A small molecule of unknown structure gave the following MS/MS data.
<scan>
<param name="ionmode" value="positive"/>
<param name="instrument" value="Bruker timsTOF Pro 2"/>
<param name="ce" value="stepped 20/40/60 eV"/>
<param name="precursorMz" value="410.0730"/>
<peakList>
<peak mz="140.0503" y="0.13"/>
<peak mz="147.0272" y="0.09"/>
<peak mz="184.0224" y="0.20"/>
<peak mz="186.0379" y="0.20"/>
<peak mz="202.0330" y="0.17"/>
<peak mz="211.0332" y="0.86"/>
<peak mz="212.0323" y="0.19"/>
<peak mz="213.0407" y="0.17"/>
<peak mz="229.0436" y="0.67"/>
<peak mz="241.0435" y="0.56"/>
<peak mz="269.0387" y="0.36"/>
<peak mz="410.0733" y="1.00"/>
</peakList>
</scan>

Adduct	[M+H]+
Formula	C21H16ClN3O2S
Groups	amide, benzene ring, thiophene, pyrimidine, aryl chloride
Smiles	Cc1ccc(Cl)cc1NC(=O)Cn1cnc2scc(-c3ccccc3)c2c1=O
